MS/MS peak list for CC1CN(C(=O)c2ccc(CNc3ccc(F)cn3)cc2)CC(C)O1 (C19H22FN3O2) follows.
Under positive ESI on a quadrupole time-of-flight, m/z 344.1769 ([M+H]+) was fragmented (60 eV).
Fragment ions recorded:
# major [over 30%]
91.055 [C7H7+] 90.047 118.042 89.039 96.025 [C5H3FN+]
# moderate [5 to 30%]
201.083 [C12H10FN2+] 186.059 200.075 [C12H9FN2+] 77.039 105.058 105.034 [C7H5O+] 199.067 [C12H8FN2+]
